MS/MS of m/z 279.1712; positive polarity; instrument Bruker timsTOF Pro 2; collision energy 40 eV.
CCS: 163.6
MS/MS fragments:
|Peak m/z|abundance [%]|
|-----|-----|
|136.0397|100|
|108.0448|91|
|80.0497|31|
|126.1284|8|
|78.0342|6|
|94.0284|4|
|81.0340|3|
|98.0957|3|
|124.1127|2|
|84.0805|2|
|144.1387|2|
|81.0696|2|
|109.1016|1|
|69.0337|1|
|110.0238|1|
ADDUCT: [M+H]+
NEUTRAL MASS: 278.1630
PRECURSOR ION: C15H23N2O3+
FRAGMENTS: 136.0397 C7H6NO2+; 126.1284 C8H16N+; 108.0448 C6H6NO+; 80.0497 C5H6N+; 78.0342 C5H4N+
FORMULA: C15H22N2O3
RDBE: 6
GROUPS: amide; alcohol; piperidine
SMILES: C1N(C(=O)c2ncoc2C2CC2)CCCC1(CC)CO
